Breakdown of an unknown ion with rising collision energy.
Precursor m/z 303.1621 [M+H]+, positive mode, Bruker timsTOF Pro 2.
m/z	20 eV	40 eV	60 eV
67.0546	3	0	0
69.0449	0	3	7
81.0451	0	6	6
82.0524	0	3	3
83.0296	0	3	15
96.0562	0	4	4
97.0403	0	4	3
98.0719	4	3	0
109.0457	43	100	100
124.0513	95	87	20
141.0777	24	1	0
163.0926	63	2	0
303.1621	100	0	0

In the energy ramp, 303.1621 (C16H20FN4O+) starts as the base peak and 109.0457 (C7H6F+) ends as it.
1. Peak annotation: 163.0926 C11H12F+; 141.0777 C5H9N4O+; 124.0513 C5H6N3O+; 109.0457 C7H6F+
2. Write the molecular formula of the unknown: C16H19FN4O
3. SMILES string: C1CCC1C(NC(=O)Nc1cnn(C)c1)c1ccc(F)cc1
4. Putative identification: 1-[cyclobutyl(4-fluorophenyl)methyl]-3-(1-methyl-1H-pyrazol-4-yl)urea
